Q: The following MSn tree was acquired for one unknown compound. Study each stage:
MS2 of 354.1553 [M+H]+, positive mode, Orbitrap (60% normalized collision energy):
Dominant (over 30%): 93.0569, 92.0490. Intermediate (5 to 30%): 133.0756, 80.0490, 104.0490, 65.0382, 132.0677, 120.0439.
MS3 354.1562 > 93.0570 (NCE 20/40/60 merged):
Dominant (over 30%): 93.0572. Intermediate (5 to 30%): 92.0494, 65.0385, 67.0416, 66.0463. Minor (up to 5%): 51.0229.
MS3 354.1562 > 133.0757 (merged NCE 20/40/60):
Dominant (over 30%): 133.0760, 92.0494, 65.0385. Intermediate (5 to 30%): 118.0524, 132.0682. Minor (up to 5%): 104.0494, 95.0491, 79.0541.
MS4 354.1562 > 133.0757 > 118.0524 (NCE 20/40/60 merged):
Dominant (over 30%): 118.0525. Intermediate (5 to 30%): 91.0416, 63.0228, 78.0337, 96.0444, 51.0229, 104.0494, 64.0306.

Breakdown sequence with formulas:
C18H20N5O3+ -(C12H13N4O3)-> C6H7N+
formula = C18H19N5O3
smiles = COc1cc(NC(=O)c2nnn(Cc3ccncc3)c2C)cc(OC)c1
